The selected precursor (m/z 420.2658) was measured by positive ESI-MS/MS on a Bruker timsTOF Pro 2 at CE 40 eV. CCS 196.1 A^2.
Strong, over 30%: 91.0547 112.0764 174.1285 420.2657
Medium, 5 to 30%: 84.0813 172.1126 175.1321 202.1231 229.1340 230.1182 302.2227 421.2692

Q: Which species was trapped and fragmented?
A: [M+H]+
Q: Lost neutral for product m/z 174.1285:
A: C14H18N2O2
Q: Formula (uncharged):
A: C26H33N3O2
Q: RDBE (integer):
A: 12
Q: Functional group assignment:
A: amide, tertiary amine, benzene ring, piperidine
Q: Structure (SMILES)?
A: O=C(NC1CCN(Cc2ccccc2)CC1)C1CCCN(C(=O)Cc2ccccc2)C1
